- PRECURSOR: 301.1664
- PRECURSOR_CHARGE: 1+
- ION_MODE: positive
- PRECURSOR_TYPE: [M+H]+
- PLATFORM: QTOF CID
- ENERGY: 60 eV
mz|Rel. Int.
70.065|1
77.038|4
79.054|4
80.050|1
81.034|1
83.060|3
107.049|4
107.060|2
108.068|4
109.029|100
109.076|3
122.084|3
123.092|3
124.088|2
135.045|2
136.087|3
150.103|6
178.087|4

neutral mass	300.1586
candidate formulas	C16H20N4O2 (+1.7 ppm), C13H24ClF3N2 (+3.7 ppm), C14H19F3N4 (+9.8 ppm); 26 CHNOPSFCl formulas within 10 ppm
formula	C16H20N4O2
fragments	178.087 C10H12NO2+, 150.103 C8H12N3+, 136.087 C7H10N3+, 109.029 C6H5O2+, 108.068 C6H8N2+
groups	amide; piperazine; furan; pyrimidine
smiles	Cc1cc(N2CCN(C(=O)c3ccoc3C)CC2)nc(C)n1
